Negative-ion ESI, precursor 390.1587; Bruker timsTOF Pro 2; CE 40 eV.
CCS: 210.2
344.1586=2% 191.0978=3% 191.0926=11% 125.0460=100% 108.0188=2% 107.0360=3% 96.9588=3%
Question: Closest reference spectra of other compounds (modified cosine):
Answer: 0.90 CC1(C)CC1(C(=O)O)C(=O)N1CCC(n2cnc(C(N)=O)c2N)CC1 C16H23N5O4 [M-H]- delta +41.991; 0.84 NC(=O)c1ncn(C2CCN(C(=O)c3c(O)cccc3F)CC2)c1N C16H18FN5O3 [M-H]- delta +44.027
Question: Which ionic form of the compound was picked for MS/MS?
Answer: [M+HCOO]-
Question: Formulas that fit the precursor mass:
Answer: C17H20FN5O2 (+1.1 ppm), C10H25FN5O5P (+8.0 ppm), C17H25F2NO2S (+9.0 ppm), C12H18F3N9 (-9.4 ppm); 47 CHNOPSFCl formulas within 10 ppm
Question: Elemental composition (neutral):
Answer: C17H20FN5O2
Question: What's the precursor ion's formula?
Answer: C18H21FN5O4-
Question: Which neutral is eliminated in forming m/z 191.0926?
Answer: C9H10FNO3
Question: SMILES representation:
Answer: Cc1cccc(C(=O)N2CCC(n3cnc(C(N)=O)c3N)CC2)c1F
